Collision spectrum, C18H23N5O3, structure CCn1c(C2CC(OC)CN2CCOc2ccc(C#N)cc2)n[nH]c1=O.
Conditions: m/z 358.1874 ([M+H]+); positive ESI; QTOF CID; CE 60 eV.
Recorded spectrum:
strong (>30%): 94.0658 [C6H8N+]
medium (5-30%): 213.1035 [C13H13N2O+] 80.0503 [C5H6N+] 96.0817 [C6H10N+] 93.0582 [C6H7N+] 78.0346 [C5H4N+] 102.0348 [C7H4N+] 118.0659 [C8H8N+] 91.0546 [C7H7+] 77.0394 [C6H5+] 146.0610 [C9H8NO+]
weak (<5%): 116.0501 [C8H6N+] 92.0503 [C6H6N+] 128.0505 [C9H6N+] 119.0497 [C8H7O+] 82.0662 [C5H8N+]
